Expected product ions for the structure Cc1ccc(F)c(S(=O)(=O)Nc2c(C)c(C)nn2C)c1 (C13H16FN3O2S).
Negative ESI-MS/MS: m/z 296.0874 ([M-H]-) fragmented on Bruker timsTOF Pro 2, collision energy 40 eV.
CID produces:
m/z 109.0465 : 100.0 [C7H6F-]; 124.0880 : 32.6 [C6H10N3-]; 182.0720 : 16.5; 246.0339 : 11.8 [C11H8N3O2S-]; 89.0401 : 11.2 [C7H5-]; 296.0877 : 10.5 [C13H15FN3O2S-]; 63.9632 : 9.5 [O2S-]; 261.0587 : 8.7 [C12H11N3O2S-]; 173.0073 : 4.9 [C7H6FO2S-]; 125.0416 : 4.3; 197.0947 : 3.9; 232.1251 : 3.6; 197.0906 : 2.6.
Ion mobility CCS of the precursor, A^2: 163.9
